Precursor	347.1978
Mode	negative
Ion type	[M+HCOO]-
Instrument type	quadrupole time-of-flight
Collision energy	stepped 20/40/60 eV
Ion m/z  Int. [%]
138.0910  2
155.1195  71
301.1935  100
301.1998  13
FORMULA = C18H26N2O2
SMILES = CCNC(=O)C1(NC(=O)CC(C)c2ccccc2)CCCC1
